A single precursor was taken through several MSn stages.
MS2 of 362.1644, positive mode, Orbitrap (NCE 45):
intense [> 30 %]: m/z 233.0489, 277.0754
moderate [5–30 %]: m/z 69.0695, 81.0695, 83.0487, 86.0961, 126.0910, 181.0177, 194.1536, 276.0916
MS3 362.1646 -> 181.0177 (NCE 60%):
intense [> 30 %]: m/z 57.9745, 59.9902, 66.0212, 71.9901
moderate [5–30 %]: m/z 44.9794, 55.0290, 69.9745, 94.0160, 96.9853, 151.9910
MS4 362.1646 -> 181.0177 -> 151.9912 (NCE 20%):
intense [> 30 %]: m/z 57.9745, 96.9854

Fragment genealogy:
C17H24N5O2S+ -(C11H19NO)-> C6H5N4OS+ -(CH3N)-> C5H2N3OS+
Question: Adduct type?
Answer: [M+H]+
Question: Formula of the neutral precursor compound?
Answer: C17H23N5O2S
Question: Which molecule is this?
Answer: N-cyclopentyl-2-{1-[5-(1,2-oxazol-3-yl)-1,3,4-thiadiazol-2-yl]piperidin-4-yl}acetamide
Question: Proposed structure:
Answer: O=C(CC1CCN(c2nnc(-c3ccon3)s2)CC1)NC1CCCC1
